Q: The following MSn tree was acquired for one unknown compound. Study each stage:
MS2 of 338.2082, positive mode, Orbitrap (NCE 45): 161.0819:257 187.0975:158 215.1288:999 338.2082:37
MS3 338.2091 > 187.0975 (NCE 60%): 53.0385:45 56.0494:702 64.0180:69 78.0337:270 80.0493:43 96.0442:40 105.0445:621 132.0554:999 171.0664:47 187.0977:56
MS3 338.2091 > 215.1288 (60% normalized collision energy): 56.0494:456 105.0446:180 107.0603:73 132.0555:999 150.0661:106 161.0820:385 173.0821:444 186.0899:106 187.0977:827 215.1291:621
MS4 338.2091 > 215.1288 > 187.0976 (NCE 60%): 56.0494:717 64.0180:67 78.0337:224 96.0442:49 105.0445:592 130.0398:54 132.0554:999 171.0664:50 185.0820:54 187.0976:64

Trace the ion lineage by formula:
C18H24N7+ -(C8H13N3)-> C10H11N4+
C18H24N7+ -(C6H9N3)-> C12H15N4+ -(C2H4)-> C10H11N4+
1. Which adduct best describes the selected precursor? [M+H]+
2. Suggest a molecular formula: C18H23N7
3. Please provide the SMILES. c12ncnc(N3CCCC(N(C)c4ncc(C)cn4)C3)c1ccn2C
4. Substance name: N,5-dimethyl-N-(1-{7-methyl-7H-pyrrolo[2,3-d]pyrimidin-4-yl}piperidin-3-yl)pyrimidin-2-amine
